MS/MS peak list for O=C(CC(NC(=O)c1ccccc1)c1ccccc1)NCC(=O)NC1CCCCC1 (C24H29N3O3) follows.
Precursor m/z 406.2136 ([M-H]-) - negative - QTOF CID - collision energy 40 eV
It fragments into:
strong (>30%): 155.119 285.161
medium (5-30%): 120.046 153.103 160.077 181.098 186.056 197.129
